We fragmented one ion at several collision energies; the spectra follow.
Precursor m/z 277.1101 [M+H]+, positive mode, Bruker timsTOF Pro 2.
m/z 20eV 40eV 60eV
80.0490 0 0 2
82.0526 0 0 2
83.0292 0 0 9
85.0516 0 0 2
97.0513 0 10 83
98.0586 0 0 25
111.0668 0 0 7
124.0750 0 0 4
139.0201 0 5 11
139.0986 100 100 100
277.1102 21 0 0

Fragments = 139.0201 C7H4FO2+; 97.0513 C3H5N4+
Formula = C13H13FN4O2
Smiles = O=C(Nc1nnc2n1CCCC2)c1c(O)cccc1F
